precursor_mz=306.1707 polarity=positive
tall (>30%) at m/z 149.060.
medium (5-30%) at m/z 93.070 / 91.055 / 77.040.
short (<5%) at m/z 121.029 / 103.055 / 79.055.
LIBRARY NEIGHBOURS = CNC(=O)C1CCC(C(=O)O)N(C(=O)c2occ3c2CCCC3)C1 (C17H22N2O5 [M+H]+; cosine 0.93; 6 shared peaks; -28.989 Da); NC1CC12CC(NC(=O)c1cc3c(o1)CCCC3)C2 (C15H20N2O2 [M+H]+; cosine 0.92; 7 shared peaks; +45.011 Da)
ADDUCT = [M+H]+
FORMULA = C17H23NO4
SMILES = O=C(NC1CC(O)C12CCOCC2)c1occ2c1CCCC2
INSTRUMENT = Bruker timsTOF Pro 2
COLLISION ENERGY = 60 eV
CCS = 173.0
